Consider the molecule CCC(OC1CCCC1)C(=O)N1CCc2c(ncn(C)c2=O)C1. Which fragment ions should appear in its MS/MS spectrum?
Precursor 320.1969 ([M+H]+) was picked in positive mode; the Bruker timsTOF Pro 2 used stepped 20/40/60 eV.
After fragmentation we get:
65.039:5[C5H5+] 80.050:7[C5H6N+] 92.050:17[C6H6N+] 108.045:6[C6H6NO+] 137.071:7[C7H9N2O+] 149.071:33[C8H9N2O+] 150.070:5[C9H10O2+] 164.082:5[C8H10N3O+] 166.098:22[C8H12N3O+] 192.077:46[C9H10N3O2+] 206.129:4[C11H16N3O+] 234.124:10[C12H16N3O2+] 252.135:100[C12H18N3O3+] 320.196:6[C17H26N3O3+]
